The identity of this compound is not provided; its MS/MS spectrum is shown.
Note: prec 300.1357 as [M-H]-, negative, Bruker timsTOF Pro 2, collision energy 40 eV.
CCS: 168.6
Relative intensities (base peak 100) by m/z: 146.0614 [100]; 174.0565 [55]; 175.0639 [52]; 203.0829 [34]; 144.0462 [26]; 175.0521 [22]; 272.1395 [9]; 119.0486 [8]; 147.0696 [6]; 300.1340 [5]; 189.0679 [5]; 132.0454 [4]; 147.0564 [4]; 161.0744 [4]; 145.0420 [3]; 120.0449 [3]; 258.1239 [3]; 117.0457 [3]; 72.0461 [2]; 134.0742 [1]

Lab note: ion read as [M-H]-, so M = 300.1357 + 1.0073 = 301.1430 Da.
My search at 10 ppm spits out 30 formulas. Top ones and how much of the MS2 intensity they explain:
C16H19N3O3 +1.1 ppm, 99%
C9H19N9OS -1.2 ppm, 100%
C10H20N7O2P +4.5 ppm, 100%
Equal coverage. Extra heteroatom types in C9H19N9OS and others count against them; C16H19N3O3 stands (+1.1 ppm, RDBE 9).
Interpretation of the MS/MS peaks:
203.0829 C11H11N2O2-, loss of C5H7NO
175.0639 C10H9NO2-, loss of C6H9N2O
174.0565 C10H8NO2-, loss of C6H10N2O
146.0614 C9H8NO-, loss of C7H10N2O2
144.0462 C9H6NO-, loss of C7H12N2O2
Our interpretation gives 6-(1-{[(4,5-dimethyl-1,3-oxazol-2-yl)methyl]amino}ethyl)-3,4-dihydro-2H-1,4-benzoxazin-3-one (C16H19N3O3): Cc1nc(CNC(C)c2ccc3c(c2)NC(=O)CO3)oc1C
